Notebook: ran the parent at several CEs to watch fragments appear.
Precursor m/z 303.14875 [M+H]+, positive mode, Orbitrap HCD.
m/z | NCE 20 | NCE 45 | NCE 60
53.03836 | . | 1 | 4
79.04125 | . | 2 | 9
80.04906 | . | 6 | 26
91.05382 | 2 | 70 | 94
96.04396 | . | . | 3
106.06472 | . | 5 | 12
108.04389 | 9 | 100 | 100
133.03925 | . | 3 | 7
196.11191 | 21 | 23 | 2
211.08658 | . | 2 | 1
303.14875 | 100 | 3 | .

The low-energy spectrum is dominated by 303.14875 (C20H19N2O+), the high-energy spectrum by 108.04389 (C6H6NO+).
1. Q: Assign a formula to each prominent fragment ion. 196.11191 C14H14N+; 108.04389 C6H6NO+; 106.06472 C7H8N+; 91.05382 C7H7+; 80.04906 C5H6N+
2. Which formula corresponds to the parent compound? C20H18N2O
3. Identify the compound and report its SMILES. O=C(c1cccnc1)N(Cc1ccccc1)Cc1ccccc1
4. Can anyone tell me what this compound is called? N,N-dibenzylpyridine-3-carboxamide
